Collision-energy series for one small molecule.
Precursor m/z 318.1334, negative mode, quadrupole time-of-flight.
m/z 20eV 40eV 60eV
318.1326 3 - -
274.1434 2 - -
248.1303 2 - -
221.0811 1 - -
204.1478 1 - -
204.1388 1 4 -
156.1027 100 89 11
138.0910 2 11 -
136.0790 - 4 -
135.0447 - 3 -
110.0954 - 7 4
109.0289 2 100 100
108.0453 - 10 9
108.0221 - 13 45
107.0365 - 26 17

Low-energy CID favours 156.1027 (C8H14NO2-), whereas high-energy CID favours 109.0289 (C6H5O2-).
Question: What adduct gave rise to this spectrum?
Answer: [M-H]-
Question: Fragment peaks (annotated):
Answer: 156.1027 C8H14NO2-, 138.0910 C8H12NO-, 109.0289 C6H5O2-, 108.0221 C6H4O2-
Question: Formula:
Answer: C17H21NO5
Question: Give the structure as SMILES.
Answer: OC(=O)CCC1CCCCN1C(=O)C1COc2ccccc2O1
